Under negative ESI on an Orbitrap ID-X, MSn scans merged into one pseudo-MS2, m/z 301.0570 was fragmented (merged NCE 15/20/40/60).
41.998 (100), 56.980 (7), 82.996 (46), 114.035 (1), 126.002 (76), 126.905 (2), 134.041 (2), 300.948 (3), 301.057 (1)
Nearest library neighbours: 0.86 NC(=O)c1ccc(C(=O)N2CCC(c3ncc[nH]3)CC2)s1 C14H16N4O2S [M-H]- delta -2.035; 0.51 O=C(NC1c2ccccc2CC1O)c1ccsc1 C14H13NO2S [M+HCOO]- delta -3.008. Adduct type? [M-H]-. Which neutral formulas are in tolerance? C8H11ClN8O3 (0.0 ppm), C14H11FN4OS (+1.7 ppm), C12H18Cl2F2O2 (-3.0 ppm), C18H16Cl2 (+4.5 ppm); 26 CHNOPSFCl formulas within 5 ppm. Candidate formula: C14H11FN4OS. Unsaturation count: 11. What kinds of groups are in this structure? amide, benzene ring, thiophene, aryl fluoride. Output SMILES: O=C(NCc1cn(-c2ccc(F)cc2)nn1)c1cccs1.
